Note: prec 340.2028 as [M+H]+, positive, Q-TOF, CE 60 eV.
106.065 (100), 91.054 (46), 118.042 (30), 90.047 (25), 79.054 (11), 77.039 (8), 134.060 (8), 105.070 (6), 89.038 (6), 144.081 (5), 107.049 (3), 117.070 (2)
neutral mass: 339.1947
formula: C20H25N3O2
fragments: 106.065 C7H8N+, 91.054 C7H7+, 90.047 C7H6+
smiles: CC(CC)NC(=O)c1ccc(CNC(C(N)=O)c2ccccc2)cc1
name: N-(butan-2-yl)-4-({[carbamoyl(phenyl)methyl]amino}methyl)benzamide
